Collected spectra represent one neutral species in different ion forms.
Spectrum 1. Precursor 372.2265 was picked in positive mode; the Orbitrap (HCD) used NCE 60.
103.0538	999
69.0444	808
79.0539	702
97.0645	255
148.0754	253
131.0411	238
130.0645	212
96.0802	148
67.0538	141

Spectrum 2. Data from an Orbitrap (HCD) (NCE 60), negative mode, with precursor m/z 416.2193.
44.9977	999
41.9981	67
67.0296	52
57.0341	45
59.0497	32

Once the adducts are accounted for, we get 371.2192 from 372.2265 as [M+H]+, 371.2211 from 416.2193 as [M+HCOO]-.
Formula: C21H29N3O3
Fragments: from the [M+HCOO]- precursor, 67.0296 C3H3N2-, 59.0497 C3H7O-, 57.0341 C3H5O-, 41.9981 CNO-
Smiles: CC(C)OCc1ccccc1CC(=O)NC1CC(Cn2cccn2)CC1O
